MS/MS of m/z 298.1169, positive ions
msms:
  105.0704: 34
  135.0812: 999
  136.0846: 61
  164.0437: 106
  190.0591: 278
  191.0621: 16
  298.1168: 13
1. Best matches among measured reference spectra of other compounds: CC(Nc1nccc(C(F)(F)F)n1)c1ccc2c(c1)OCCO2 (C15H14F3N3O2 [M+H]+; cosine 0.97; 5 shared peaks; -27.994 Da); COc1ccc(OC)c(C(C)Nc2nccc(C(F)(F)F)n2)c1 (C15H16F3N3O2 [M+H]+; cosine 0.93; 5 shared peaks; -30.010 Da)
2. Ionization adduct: [M+H]+
3. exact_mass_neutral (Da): 297.1089
4. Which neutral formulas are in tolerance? C11H15F4N3O2 (-1.4 ppm), C14H14F3N3O (+2.4 ppm), C13H19ClF3NO (-3.7 ppm), C12H19N5S2 (+4.8 ppm); 33 CHNOPSFCl formulas within 10 ppm
5. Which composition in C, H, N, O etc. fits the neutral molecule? C14H14F3N3O
6. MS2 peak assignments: 190.0591 C7H7F3N3+, 164.0437 C5H5F3N3+, 135.0812 C9H11O+, 105.0704 C8H9+
7. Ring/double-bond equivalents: 8
8. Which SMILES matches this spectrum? COc1ccccc1C(C)Nc1nccc(C(F)(F)F)n1
9. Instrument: Bruker timsTOF Pro 2
10. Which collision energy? 20 eV
11. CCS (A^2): 162.7
